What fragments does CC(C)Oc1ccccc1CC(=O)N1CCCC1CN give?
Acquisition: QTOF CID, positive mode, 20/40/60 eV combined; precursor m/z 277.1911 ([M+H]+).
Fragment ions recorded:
mz;Int.;ion
79.0556;147;C6H7+
84.0821;380;C5H10N+
107.0502;276;C7H7O+
135.0450;234;C8H7O2+
217.1343;102;C13H17N2O+
218.1201;109;C13H16NO2+
260.1658;196;C16H22NO2+
277.1916;1000;C16H25N2O2+
CCS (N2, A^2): 167.0
